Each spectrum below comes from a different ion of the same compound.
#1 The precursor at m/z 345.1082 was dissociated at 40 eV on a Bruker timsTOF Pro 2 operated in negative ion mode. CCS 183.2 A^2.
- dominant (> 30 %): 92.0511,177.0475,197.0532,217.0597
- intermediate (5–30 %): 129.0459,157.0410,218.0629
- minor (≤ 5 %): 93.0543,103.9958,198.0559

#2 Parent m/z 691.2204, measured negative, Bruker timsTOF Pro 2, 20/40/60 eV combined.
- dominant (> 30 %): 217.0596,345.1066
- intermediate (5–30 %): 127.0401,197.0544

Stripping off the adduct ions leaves 346.1155 from 345.1082 as [M-H]-, 346.1138 from 691.2204 as [2M-H]-.
1. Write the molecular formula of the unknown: C15H17F3N2O4
2. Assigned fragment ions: from the [2M-H]- precursor, 345.1066 C15H16F3N2O4-; 217.0596 C9H8F3N2O-; 127.0401 C6H7O3-
3. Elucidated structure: FC(F)(F)CNC(=O)c1ccc(NC(=O)CC(C)(C)C(=O)O)cc1
